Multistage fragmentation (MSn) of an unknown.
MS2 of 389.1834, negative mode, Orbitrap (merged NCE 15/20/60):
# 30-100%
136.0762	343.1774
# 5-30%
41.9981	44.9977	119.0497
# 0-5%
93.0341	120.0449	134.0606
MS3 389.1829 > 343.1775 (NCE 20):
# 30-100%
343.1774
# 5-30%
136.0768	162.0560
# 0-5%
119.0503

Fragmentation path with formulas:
C19H25N4O5- -(CH2O2)-> C18H23N4O3-
1. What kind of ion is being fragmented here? [M+HCOO]-
2. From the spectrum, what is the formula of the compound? C18H24N4O3
3. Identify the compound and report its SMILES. Cc1c(C2OCCC2NC(=O)NC(C)c2cccc(O)c2)cnn1C
